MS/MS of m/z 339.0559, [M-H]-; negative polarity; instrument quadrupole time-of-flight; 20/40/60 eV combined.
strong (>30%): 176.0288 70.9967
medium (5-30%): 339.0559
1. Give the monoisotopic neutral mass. 340.0630
2. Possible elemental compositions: C16H12N4O3S (+0.5 ppm), C9H14F5N2O4P (+6.0 ppm), C11H18FN2O5PS (-7.7 ppm); 114 CHNOPSFCl formulas within 10 ppm
3. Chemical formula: C16H12N4O3S
4. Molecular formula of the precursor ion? C16H11N4O3S-
5. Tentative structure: c1cc2c(cc1NC(=O)c1sc(-c3ncccn3)nc1C)OCO2
6. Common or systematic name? N-(1,3-dioxaindan-5-yl)-4-methyl-2-(pyrimidin-2-yl)-1,3-thiazole-5-carboxamide
